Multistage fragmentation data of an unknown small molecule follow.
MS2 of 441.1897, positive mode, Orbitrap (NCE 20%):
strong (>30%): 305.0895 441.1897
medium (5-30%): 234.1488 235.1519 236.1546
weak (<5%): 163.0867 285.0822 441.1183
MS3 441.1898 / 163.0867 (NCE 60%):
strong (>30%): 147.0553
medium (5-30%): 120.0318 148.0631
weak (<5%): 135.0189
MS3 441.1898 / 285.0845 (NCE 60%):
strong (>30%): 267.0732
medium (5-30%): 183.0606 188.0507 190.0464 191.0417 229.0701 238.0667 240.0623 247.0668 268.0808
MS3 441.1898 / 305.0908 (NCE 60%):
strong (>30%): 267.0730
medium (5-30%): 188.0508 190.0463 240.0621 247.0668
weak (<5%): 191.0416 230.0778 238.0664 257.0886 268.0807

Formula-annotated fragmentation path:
C24H24F3N4O+, minus C15H13F3N2 gives C9H11N2O+
C24H24F3N4O+, minus C8H13FN2 gives C16H11F2N2O+
C24H24F3N4O+, minus C8H12N2 gives C16H12F3N2O+
Q: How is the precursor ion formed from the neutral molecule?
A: [M+H]+
Q: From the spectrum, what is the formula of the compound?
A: C24H23F3N4O
Q: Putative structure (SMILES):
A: CC(C)c1ccc(NC(=O)c2c(-c3cc(F)ccc3F)ccnc2N2CCC(F)C2)cn1
Q: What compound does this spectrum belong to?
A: Nav1.1 activator 1
